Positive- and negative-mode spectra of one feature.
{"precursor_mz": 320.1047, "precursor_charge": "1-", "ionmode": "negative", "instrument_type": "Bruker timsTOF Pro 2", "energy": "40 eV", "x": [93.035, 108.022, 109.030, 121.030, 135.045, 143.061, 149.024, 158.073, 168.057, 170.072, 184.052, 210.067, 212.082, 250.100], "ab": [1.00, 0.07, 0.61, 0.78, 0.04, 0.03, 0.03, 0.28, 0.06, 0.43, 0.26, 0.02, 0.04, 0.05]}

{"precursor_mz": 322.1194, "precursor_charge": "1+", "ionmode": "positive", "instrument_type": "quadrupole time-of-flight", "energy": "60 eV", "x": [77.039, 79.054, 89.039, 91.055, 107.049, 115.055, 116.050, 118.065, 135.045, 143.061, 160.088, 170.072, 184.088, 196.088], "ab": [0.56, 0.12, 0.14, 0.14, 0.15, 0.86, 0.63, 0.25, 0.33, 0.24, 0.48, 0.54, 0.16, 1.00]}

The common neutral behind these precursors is 321.1120 from 320.1047 as [M-H]-, 321.1121 from 322.1194 as [M+H]+.
Q: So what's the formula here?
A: C18H15N3O3
Q: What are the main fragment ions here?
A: from the [M+H]+ precursor, 196.088 C12H10N3+; 170.072 C10H8N3+; 160.088 C9H10N3+; 116.050 C8H6N+; 77.039 C6H5+
Q: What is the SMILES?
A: c1cccc(-c2cc(NC(=O)C3COc4ccccc4O3)[nH]n2)c1
